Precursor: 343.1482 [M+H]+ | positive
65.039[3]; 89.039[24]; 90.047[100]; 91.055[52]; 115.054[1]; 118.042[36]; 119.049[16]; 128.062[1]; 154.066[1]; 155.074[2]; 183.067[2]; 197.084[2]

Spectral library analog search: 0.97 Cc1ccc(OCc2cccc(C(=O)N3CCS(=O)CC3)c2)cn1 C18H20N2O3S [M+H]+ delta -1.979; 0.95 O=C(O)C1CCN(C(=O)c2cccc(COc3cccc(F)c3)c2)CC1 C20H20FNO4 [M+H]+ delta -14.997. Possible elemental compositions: C14H25F2O5P (+0.5 ppm), C10H24FN6O2PS (+1.8 ppm), C19H22N2O2S (+2.1 ppm), C12H27N2O5PS (+9.0 ppm); 66 CHNOPSFCl formulas within 10 ppm. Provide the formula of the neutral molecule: C19H22N2O2S. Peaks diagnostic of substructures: 91.055 = benzyl/tropylium. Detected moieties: amide; thioether; benzene ring; pyridine. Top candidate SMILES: Cc1ccc(OCc2cccc(C(=O)N3CCCSCC3)c2)cn1. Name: 4-(3-{[(6-methylpyridin-3-yl)oxy]methyl}benzoyl)-1,4-thiazepane. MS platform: Bruker timsTOF Pro 2. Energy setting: 60 eV. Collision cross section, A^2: 177.1.
